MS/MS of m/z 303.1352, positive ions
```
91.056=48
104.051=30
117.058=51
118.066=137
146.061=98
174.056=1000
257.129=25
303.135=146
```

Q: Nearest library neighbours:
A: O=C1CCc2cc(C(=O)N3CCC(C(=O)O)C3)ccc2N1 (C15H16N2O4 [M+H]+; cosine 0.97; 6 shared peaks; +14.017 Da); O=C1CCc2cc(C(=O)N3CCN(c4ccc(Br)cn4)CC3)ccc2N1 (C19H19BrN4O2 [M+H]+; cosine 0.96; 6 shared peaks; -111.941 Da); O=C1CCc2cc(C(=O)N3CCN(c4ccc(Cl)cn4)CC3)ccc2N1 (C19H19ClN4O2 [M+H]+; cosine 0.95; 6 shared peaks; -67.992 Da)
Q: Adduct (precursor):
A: [M+H]+
Q: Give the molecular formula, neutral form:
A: C16H18N2O4
Q: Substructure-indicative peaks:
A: 91.056 = benzyl/tropylium
Q: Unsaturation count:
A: 9
Q: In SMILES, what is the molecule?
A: CC1(C(=O)O)CCN(C(=O)c2ccc3c(c2)CCC(=O)N3)C1
Q: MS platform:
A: Bruker timsTOF Pro 2
Q: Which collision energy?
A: 20/40/60 eV combined
